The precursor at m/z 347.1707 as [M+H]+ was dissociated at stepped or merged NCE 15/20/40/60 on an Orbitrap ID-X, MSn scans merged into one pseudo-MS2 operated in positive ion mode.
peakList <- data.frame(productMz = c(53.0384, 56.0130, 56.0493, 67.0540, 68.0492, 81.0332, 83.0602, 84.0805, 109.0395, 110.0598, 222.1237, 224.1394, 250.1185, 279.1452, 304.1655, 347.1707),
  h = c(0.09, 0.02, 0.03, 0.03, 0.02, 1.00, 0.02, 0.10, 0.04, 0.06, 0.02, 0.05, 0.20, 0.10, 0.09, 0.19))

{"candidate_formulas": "C15H24F2N4OS (-1.3 ppm), C16H26O8 (+1.9 ppm), C17H22N4O4 (-2.0 ppm), C8H21F3N10S (+3.1 ppm), C10H27N4O7P (+4.9 ppm); 28 CHNOPSFCl formulas within 5 ppm", "formula": "C17H22N4O4", "smiles": "N(Cc1ccco1)C(=O)N1CCCC(OCc2nc(C3CC3)no2)C1", "name": "3-[(3-CYCLOPROPYL-1,2,4-OXADIAZOL-5-YL)METHOXY]-N-[(FURAN-2-YL)METHYL]PIPERIDINE-1-CARBOXAMIDE"}
